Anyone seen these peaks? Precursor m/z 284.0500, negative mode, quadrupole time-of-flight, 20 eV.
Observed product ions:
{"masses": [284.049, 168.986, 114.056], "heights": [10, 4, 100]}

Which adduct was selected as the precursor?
[M-H]-
Deduce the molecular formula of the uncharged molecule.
C13H13ClFNO3
If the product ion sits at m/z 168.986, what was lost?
C5H9NO2
Detected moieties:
carboxylic acid, amide, benzene ring, pyrrolidine, aryl fluoride, aryl chloride
Structure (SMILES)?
C(=O)(Cc1ccc(F)cc1Cl)N1CCCC1C(=O)O
Name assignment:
(2R)-1-[2-(2-chloro-4-fluorophenyl)acetyl]pyrrolidine-2-carboxylic acid
